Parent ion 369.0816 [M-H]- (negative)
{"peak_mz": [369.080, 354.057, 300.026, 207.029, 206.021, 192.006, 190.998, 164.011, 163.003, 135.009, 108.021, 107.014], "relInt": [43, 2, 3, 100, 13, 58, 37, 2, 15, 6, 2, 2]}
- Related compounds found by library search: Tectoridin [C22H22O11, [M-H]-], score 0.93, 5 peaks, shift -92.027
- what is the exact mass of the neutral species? 370.0900
- Formulas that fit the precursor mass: C13H15F5N4OS (+0.5 ppm), C11H23N4O4PS2 (-2.6 ppm), C16H18O10 (-3.0 ppm), C10H22ClF3N4OS2 (+3.5 ppm); 78 CHNOPSFCl formulas within 5 ppm
- Which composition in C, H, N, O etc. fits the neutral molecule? C16H18O10
- Name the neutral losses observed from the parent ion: C6H10O5 (an anhydrohexose) to 207.029
- What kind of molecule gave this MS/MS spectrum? Coumarins and derivatives / Coumarin glycosides
- Biosynthetic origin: Shikimates and Phenylpropanoids; Coumarins
- Library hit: Fraxin
- What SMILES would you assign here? COc1cc2ccc(=O)oc2c(OC2OC(CO)C(O)C(O)C2O)c1O
- Which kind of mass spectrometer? Orbitrap ID-X
- Which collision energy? stepped or merged NCE 20/30/60
